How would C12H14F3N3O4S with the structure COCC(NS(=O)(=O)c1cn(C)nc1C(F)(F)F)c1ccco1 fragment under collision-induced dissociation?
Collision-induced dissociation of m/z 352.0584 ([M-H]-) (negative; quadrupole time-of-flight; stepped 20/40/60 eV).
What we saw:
<mz_values>106.004 109.021 134.009 149.033 212.996 228.007 320.033 352.059</mz_values>
<intensity_values>5 7 2 100 37 4 9 73</intensity_values>
<ion>"" "C5H2FN2-" "" "C5H4F3N2-" "C5H4F3N2O2S-" "C5H5F3N3O2S-" "C11H9F3N3O3S-" "C12H13F3N3O4S-"</ion>
Collision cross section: 169.7
